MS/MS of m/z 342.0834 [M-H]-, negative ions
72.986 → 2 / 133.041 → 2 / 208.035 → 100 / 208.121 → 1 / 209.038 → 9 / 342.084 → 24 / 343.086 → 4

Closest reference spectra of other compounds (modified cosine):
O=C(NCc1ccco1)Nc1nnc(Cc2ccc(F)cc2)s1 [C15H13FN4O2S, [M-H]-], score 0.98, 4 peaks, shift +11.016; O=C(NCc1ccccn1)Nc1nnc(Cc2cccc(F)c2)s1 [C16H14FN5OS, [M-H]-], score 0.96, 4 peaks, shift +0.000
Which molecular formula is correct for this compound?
C16H14FN5OS
Which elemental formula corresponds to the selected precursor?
C16H13FN5OS-
What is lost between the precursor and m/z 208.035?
C7H6N2O
Best-matching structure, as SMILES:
O=C(NCc1ccccn1)Nc1nnc(Cc2ccc(F)cc2)s1
Instrument:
Bruker timsTOF Pro 2
Collision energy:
20 eV
CCS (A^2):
187.4
